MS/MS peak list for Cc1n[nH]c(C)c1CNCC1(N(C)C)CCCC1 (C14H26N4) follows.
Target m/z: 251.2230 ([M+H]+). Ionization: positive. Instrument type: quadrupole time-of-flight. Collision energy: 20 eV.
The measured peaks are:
109.0763 100 C6H9N2+
143.1547 66 C8H19N2+
126.1283 39 C8H16N+
98.0969 11 C6H12N+
251.2234 6 C14H27N4+
206.1660 5 C12H20N3+
